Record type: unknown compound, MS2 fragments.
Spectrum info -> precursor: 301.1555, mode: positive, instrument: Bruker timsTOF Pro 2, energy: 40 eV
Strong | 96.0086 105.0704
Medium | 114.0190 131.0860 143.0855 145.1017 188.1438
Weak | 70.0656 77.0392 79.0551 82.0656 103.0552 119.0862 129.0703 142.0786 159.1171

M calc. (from [M+H]+): 301.1555 - 1.0073 = 300.1482 Da
Formula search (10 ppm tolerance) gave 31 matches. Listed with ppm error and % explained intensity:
C17H20N2O3 +2.8 ppm, 100%
C11H21N6O2P +6.2 ppm, 97%
C10H17FN8O2 +7.9 ppm, 97%
Fragment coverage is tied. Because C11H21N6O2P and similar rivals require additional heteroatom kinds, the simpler C17H20N2O3 is chosen (+2.8 ppm; RDBE 9).
Annotated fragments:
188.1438 C13H18N+, loss of C4H3NO3
159.1171 C12H15+, loss of C5H6N2O3
145.1017 C11H13+, loss of C6H8N2O3
143.0855 C11H11+, loss of C6H10N2O3
131.0860 C10H11+, loss of C7H10N2O3
114.0190 C4H4NO3+, loss of C13H17N
105.0704 C8H9+, loss of C9H12N2O3
96.0086 C4H2NO2+, loss of C13H19NO
82.0656 C5H8N+, loss of C12H13NO3
Each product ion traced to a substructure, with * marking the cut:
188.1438 *CN1CCCCC1c1ccc(C)cc1
159.1171 *CCCCC(*)c1ccc(C)cc1
145.1017 *CCCC(*)c1ccc(C)cc1
143.0855 *CCCC(*)c1ccc(C)cc1
Result: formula C17H20N2O3, SMILES Cc1ccc(C2CCCCN2Cc2nc(C(=O)O)co2)cc1
